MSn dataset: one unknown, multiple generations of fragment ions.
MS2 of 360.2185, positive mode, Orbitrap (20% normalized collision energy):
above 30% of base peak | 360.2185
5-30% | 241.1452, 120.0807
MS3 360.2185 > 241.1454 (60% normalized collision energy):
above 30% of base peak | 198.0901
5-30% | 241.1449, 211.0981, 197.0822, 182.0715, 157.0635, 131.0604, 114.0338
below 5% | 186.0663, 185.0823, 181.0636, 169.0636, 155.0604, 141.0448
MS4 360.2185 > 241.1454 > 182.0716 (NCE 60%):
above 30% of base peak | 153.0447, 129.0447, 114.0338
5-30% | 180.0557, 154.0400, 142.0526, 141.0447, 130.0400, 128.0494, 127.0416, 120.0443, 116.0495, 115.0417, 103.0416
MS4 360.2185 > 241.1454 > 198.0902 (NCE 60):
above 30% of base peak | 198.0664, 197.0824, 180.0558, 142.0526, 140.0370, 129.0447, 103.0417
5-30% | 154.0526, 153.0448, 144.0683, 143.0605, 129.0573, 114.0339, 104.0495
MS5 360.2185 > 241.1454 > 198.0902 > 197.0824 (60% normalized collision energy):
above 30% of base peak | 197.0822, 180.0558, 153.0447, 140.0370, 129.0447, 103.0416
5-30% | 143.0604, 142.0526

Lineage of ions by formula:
C22H26N5+ -(C8H9N)-> C14H17N4+ -(C3H9N)-> C11H8N3+
C22H26N5+ -(C8H9N)-> C14H17N4+ -(C3H7)-> C11H10N4+ -(H)-> C11H9N4+
{"adduct": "[M+H]+", "formula": "C22H25N5", "smiles": "CCCCc1nc2c(N)nc3ccccc3c2n1Cc1ccc(CN)cc1", "name": "TLR7/8 agonist 1"}
